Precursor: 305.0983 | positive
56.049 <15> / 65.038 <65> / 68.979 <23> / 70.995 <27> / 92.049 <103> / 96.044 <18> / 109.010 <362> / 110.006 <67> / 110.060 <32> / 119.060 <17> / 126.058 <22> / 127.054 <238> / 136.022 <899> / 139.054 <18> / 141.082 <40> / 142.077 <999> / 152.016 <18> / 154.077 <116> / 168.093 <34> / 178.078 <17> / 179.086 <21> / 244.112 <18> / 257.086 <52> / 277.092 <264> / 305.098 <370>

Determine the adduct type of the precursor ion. [M+H]+
Formulas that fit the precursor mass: C13H13FN6S (+1.2 ppm), C12H23ClF2S2 (+4.1 ppm), C10H11F3N6O2 (+4.8 ppm); 32 CHNOPSFCl formulas within 5 ppm
What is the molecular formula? C13H13FN6S
Which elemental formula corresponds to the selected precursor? C13H14FN6S+
Assign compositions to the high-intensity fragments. 154.077 C7H9FN3+; 142.077 C6H9FN3+; 92.049 C6H6N+
Identify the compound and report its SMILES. CCc1ncnc(NCc2cn(-c3cccs3)nn2)c1F
Which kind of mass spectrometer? Orbitrap ID-X
Energy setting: merged NCE 20/30/60
